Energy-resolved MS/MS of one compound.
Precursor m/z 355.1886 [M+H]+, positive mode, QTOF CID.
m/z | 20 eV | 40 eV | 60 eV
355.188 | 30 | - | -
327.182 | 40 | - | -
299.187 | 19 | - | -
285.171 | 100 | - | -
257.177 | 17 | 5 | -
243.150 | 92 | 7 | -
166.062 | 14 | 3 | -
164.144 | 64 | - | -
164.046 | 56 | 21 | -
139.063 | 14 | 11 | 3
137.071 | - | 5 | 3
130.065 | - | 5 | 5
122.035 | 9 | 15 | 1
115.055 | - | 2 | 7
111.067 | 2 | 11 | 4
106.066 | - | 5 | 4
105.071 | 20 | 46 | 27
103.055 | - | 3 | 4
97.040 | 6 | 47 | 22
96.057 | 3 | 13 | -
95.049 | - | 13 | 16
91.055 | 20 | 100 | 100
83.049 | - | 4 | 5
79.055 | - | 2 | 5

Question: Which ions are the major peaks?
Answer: 164.144 C11H18N+, 139.063 C5H7N4O+, 122.035 C5H4N3O+, 111.067 C4H7N4+, 97.040 C4H5N2O+, 95.049 C6H7O+, 91.055 C7H7+
Question: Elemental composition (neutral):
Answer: C18H22N6O2
Question: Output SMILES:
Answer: Cc1nc(Cn2cc(C(=O)NCC(C)(C)Cc3ccccc3)nn2)no1
